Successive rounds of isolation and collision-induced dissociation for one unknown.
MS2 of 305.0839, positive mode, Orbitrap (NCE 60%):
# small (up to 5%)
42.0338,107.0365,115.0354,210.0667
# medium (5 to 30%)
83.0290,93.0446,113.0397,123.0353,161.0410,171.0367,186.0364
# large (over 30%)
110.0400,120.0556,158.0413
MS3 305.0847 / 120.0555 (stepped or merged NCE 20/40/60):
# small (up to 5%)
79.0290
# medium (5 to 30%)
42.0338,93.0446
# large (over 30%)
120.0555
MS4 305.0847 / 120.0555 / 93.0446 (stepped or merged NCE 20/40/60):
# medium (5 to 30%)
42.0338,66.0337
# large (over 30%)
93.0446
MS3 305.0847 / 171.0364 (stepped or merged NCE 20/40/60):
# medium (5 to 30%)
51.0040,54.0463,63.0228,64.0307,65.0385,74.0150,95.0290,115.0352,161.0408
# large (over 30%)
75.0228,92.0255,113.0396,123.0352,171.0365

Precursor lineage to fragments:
C14H11F2N4O2+, minus C8H5F2NO2 gives C6H6N3+, minus CHN gives C5H5N2+
PRECURSOR_TYPE: [M+H]+. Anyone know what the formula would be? C14H10F2N4O2. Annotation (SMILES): O=C(Nc1cccc(OC(F)F)c1)c1ccc2nccn2n1.
